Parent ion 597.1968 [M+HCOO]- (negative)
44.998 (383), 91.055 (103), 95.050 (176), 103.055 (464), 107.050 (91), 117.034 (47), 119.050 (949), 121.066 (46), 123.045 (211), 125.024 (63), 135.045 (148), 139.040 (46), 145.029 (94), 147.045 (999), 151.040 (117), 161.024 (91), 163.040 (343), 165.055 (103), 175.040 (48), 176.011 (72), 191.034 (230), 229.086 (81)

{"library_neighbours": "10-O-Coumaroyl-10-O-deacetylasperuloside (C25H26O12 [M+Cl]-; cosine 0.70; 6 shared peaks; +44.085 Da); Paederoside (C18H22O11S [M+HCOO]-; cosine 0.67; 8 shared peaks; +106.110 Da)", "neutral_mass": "552.1995", "formula": "C30H32O10", "class": "Naphthopyranones", "smiles": "CC(C)=CC(O)C12OC1C(=O)C1=C(C2=O)C2OC(C)C1C1C(C)OC=C3C(=O)C4(C(O)C=C(C)C)OC4C(=O)C321", "instrument": "Orbitrap ID-X", "collision_energy": "NCE 60"}
